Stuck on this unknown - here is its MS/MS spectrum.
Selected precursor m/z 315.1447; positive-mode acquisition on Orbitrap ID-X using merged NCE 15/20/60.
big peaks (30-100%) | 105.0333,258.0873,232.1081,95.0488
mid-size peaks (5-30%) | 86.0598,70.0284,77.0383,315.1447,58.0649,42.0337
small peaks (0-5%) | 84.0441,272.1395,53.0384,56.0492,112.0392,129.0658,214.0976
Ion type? [M+H]+. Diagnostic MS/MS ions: 77.0383 = phenyl. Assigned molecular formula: C16H18N4O3. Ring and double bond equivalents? 10. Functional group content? urea, benzene ring, morpholine. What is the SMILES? O=C(NC1CC1)N1CCOC(c2noc(-c3ccccc3)n2)C1.
